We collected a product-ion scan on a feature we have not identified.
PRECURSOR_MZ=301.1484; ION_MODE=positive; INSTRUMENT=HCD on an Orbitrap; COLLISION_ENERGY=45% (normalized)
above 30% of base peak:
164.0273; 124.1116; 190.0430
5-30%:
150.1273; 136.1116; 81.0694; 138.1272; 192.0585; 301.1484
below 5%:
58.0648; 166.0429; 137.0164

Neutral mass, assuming [M+H]+: 301.1484 - 1.0073 = 300.1411 Da.
Candidates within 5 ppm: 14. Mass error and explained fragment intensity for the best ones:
C10H19F3N4O3 +0.7 ppm, 84%
C16H20N4S +0.9 ppm, 100%
C15H22ClFN2O +2.2 ppm, 86%
C13H21FN4OS -3.0 ppm, 86%
C16H20N4S explains the most fragment signal, so it is taken as the formula (+0.9 ppm, 9 rings plus double bonds).
Top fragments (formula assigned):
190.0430 C9H8N3S+, loss of C7H13N
164.0273 C7H6N3S+, loss of C9H15N
150.1273 C10H16N+, loss of C6H5N3S
138.1272 C9H16N+, loss of C7H5N3S
136.1116 C9H14N+, loss of C7H7N3S
124.1116 C8H14N+, loss of C8H7N3S
81.0694 C6H9+, loss of C10H12N4S
Fragments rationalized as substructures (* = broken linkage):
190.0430 *C1CN(c2nc3cnccc3s2)C1
150.1273 *CC(C*)N1CC2CCCC2C1
124.1116 *C(*)N1CC2CCCC2C1
Our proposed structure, c1cc2sc(N3CC(N4CC5CCCC5C4)C3)nc2cn1, matches the formula C16H20N4S.
